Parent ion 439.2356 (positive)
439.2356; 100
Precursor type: [M+H]+. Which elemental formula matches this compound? C25H26N8. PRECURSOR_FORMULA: C25H27N8+. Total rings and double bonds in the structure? 17. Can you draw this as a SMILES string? Cc1nc(-c2cnn(C)c2)nc2c1[nH]c1ncc(-c3ccc(N4CCN(C)CC4)cc3)cc12. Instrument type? Orbitrap ID-X. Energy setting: NCE 20%.
